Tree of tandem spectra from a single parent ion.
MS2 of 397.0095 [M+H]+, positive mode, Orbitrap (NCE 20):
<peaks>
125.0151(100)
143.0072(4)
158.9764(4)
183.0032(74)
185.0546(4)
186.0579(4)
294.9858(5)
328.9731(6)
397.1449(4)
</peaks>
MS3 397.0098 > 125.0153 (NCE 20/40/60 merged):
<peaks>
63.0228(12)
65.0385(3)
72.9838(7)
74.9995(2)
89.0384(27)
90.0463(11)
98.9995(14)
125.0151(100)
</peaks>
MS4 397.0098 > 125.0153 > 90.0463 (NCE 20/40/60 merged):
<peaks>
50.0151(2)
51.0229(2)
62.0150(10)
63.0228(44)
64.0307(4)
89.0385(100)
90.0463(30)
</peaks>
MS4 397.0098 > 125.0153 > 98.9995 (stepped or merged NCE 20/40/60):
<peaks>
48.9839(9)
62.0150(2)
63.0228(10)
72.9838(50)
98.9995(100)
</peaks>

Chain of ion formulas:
C18H16Cl3N2S+ -(C11H10Cl2N2S)-> C7H6Cl+ -(Cl)-> C7H6+
C18H16Cl3N2S+ -(C11H10Cl2N2S)-> C7H6Cl+ -(C2H2)-> C5H4Cl+
Which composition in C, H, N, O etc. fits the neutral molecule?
C18H15Cl3N2S
What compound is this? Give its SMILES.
Clc1ccc(CSC(Cn2ccnc2)c2ccc(Cl)cc2Cl)cc1
